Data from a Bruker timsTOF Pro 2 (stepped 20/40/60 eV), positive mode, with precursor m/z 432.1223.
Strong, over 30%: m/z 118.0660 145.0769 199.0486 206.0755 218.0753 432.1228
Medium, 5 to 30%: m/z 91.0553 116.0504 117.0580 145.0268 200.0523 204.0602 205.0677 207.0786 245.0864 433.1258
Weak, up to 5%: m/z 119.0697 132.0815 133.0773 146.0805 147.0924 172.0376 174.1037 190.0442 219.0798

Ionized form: [M+H]+. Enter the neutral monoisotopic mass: 431.1140. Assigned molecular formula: C19H16F3N7S. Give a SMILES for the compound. Cc1ccccc1-c1nnc(SCc2nnnn2-c2ccc(C(F)(F)F)cc2)n1C.
